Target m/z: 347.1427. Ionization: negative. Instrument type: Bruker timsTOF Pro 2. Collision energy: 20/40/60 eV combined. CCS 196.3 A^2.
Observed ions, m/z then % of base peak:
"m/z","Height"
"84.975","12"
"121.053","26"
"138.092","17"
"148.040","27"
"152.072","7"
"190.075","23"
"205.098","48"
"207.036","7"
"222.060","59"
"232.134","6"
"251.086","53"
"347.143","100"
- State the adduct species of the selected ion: [M-H]-
- Anyone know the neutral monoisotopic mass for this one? 348.1508
- What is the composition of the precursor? C18H23N2O3S-
- Key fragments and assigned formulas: 251.086 C12H15N2O2S-, 222.060 C11H12NO2S-, 205.098 C11H13N2O2-, 190.075 C10H10N2O2-, 148.040 C8H6NO2-, 138.092 C8H12NO-, 121.053 C7H7NO-, 84.975 C3HOS-
- Formula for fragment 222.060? C11H12NO2S-
- Which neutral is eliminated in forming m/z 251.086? C6H8O
- What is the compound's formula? C18H24N2O3S
- Unsaturation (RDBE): 8
- Substructure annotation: amide, methoxy, thioether, benzene ring
- Structure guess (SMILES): COc1ccc(NC(=O)C2CSCN2C(=O)C2CCCC2)c(C)c1
